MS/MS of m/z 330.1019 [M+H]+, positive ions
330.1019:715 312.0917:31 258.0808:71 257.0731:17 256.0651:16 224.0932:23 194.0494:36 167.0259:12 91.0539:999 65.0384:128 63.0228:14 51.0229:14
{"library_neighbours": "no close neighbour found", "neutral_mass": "329.0946", "formula": "C15H15N5O2S", "fragments": "312.0917 C15H14N5OS+, 258.0808 C12H12N5S+, 194.0494 C7H8N5S+, 91.0539 C7H7+", "neutral_losses": "H2O (water) to 312.0917", "groups": "carboxylic acid; thioether; benzene ring; imidazole; pyrimidine", "smiles": "CC(Sc1nc2c(N)ncnc2n1Cc1ccccc1)C(=O)O", "instrument": "Orbitrap ID-X, MSn scans merged into one pseudo-MS2", "collision_energy": "NCE 20/40/45/60 merged"}
